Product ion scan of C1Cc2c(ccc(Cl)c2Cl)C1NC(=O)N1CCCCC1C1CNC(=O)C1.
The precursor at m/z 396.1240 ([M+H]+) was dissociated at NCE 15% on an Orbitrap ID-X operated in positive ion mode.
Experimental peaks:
169.134=471
184.992=104
195.113=361
212.140=999
